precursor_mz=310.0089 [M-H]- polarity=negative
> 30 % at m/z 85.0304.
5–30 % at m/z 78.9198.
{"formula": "C13H14BrNO3", "fragments": "85.0304 C4H5O2-; 78.9198 Br-", "smiles": "Cc1cc(NC(=O)COC(=O)C2CC2)ccc1Br", "instrument": "Bruker timsTOF Pro 2", "collision_energy": "60 eV", "ccs": "167.0"}
